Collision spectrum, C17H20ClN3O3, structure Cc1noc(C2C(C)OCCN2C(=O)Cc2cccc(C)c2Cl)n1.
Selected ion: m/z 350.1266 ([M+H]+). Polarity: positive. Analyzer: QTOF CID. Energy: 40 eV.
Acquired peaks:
STRONG	100.076,139.031
MEDIUM	103.054
WEAK	77.039,82.065
Collision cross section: 177.1
